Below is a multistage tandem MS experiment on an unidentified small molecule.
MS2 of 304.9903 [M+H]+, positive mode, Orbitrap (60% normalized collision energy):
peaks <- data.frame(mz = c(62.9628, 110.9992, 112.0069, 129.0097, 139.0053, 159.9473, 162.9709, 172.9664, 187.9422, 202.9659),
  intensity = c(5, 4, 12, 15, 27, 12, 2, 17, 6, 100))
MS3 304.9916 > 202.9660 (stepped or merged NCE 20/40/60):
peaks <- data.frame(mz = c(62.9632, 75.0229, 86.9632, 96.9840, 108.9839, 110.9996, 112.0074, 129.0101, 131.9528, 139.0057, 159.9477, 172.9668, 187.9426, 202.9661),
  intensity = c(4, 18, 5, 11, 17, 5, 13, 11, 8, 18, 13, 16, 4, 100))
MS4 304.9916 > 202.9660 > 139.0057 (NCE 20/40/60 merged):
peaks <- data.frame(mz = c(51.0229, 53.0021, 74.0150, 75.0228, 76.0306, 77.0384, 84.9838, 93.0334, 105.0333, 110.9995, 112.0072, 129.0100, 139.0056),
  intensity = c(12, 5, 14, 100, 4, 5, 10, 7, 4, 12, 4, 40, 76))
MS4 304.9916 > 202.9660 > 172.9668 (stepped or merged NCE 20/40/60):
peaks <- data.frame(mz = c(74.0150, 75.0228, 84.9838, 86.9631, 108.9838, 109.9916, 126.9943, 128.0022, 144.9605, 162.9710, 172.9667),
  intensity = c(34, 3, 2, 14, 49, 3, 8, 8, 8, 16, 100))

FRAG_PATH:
C11H11Cl2N2O2S+ -(C3H6N2S)-> C8H5Cl2O2+
- Formula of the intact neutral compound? C11H10Cl2N2O2S
- Which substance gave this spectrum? 3,5-dichloro-N-(4,5-dihydro-1,3-thiazol-2-yl)-4-methoxybenzamide
- SMILES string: Clc1cc(C(=O)NC2=NCCS2)cc(Cl)c1OC
